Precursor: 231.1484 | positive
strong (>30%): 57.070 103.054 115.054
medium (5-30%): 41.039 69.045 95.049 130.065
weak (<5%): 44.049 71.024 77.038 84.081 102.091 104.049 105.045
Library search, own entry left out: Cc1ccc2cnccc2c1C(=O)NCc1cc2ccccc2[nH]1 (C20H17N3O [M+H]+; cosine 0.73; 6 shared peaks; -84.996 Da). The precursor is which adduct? [M+H]+. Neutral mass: 230.1419. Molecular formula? C14H18N2O. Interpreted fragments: 130.065 C9H8N+, 115.054 C9H7+, 103.054 C8H7+, 95.049 C6H7O+, 69.045 C3H5N2+, 57.070 C4H9+, 41.039 C3H5+. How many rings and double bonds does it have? 7. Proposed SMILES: CC(C)(C)C(=O)N1N=CCC1c1ccccc1. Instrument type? Orbitrap ID-X. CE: 60% (normalized).
